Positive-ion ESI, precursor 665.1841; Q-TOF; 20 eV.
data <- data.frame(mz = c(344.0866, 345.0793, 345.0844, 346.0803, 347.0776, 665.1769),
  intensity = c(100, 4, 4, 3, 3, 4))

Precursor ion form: [2M+Na]+
Exact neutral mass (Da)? 321.0970
Formula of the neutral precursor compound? C15H19N3OS2
Exercise: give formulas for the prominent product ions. 344.0866 C15H19N3NaOS2+
Rings/DBs: 8
